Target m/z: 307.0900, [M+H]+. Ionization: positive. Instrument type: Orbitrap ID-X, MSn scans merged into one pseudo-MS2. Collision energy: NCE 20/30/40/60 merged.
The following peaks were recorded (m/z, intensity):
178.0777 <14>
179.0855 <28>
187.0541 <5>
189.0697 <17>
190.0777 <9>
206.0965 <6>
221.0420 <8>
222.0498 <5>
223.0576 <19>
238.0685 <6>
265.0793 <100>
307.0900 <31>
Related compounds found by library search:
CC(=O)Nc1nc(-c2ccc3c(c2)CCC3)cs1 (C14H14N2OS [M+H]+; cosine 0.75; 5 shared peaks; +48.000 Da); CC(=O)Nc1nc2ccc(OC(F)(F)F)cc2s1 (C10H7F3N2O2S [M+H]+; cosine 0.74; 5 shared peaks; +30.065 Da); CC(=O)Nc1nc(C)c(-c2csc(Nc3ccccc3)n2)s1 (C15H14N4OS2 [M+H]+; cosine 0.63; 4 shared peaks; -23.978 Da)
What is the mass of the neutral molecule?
306.0827
Formula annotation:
C18H14N2OS
Which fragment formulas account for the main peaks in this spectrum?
265.0793 C16H13N2S+
Which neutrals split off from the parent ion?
C2H2O (ketene) to 265.0793
Enter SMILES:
CC(=O)Nc1nc(-c2ccc3c(c2)Cc2ccccc2-3)cs1
